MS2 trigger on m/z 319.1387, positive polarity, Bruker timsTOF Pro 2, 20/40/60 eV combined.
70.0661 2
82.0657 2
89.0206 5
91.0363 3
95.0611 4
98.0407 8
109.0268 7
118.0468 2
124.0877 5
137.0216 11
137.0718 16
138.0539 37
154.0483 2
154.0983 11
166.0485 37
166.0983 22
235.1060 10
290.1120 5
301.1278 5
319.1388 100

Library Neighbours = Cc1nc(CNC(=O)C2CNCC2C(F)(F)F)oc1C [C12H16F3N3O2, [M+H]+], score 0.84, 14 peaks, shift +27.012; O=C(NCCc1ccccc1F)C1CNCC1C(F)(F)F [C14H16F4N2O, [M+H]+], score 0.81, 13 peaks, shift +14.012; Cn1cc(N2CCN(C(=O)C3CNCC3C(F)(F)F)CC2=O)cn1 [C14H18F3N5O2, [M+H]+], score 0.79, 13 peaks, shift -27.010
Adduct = [M+H]+
Formula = C13H17F3N4O2
Smiles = Cc1nc(C2(NC(=O)C3CNCC3C(F)(F)F)CCC2)no1
